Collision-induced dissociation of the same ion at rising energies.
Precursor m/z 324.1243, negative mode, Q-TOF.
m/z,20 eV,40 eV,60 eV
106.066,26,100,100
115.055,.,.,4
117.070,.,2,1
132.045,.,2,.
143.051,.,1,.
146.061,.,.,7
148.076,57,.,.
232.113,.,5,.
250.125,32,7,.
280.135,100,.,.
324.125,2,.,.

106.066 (C7H8N-) becomes the base peak at high energy, while 280.135 (C18H18NO2-) holds that role at low energy.
ADDUCT: [M-H]-
FRAGMENTS: 280.135 C18H18NO2-; 250.125 C17H16NO-; 148.076 C9H10NO-; 106.066 C7H8N-
FORMULA: C19H19NO4
SMILES: O=C(O)Cc1ccccc1NC(=O)CC1OCCc2ccccc21
NAME: 2-{2-[2-(3,4-dihydro-1H-2-benzopyran-1-yl)acetamido]phenyl}acetic acid
